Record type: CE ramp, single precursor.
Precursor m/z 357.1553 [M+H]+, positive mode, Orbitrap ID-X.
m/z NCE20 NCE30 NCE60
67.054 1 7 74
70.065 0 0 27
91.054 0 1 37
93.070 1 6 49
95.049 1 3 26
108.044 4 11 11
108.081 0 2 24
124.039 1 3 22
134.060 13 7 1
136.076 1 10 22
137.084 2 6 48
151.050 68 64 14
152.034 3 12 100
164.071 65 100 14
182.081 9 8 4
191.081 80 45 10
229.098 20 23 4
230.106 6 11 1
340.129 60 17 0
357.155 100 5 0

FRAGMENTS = 340.129 C18H18N3O4+; 230.106 C13H14N2O2+; 229.098 C13H13N2O2+; 191.081 C10H11N2O2+; 164.071 C9H10NO2+; 151.050 C7H7N2O2+; 137.084 C8H11NO+; 136.076 C8H10NO+
FORMULA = C18H20N4O4
SMILES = CC(C)c1cc(C(=O)N2CC3CC2C3c2ocnc2C(N)=O)cc(=O)[nH]1
